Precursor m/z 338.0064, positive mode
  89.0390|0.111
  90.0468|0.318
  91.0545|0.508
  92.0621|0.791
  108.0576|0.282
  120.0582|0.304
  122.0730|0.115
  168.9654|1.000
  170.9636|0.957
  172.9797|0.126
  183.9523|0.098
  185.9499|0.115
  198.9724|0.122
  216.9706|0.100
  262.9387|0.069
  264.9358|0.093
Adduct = [M+H]+
Formula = C11H16BrNO4S
Fragments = 168.9654 C7H6Br+; 120.0582 C8H8O+; 92.0621 C7H8+; 91.0545 C7H7+; 90.0468 C7H6+
Smiles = COc1cc(C)c(Br)cc1S(=O)(=O)NCCCO
Name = 5-bromo-N-(3-hydroxypropyl)-2-methoxy-4-methylbenzene-1-sulfonamide
Instrument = Bruker timsTOF Pro 2
Collision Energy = 40 eV
Ccs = 164.7
